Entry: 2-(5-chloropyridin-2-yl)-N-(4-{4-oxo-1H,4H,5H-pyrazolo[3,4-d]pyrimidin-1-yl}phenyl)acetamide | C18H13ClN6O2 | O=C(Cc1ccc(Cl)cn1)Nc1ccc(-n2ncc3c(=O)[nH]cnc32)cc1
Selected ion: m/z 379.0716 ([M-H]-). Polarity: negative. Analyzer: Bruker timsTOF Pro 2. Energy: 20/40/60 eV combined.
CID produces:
65.0149 / 2%
126.0121 / 7% (C6H5ClN-)
155.0488 / 7%
156.0563 / 3%
182.0361 / 32%
225.0660 / 4%
252.0532 / 82% (C12H6N5O2-)
379.0716 / 100% (C18H12ClN6O2-)
Ion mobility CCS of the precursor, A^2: 195.7
